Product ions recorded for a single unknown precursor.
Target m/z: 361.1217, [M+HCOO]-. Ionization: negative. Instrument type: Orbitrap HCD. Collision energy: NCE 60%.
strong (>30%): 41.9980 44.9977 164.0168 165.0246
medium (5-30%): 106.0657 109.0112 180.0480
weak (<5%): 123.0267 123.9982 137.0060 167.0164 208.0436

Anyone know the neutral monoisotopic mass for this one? 316.1245. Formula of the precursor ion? C18H21N2O4S-. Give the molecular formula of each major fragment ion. 180.0480 C9H10NOS-, 165.0246 C8H7NOS-, 164.0168 C8H6NOS-, 106.0657 C7H8N-, 41.9980 CNO-. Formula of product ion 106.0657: C7H8N-. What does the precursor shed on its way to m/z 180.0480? C9H11NO3. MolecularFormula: C17H20N2O2S. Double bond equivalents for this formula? 9. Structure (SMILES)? c1(NC(=O)NCC(O)c2ccc(SC)cc2)ccccc1C.
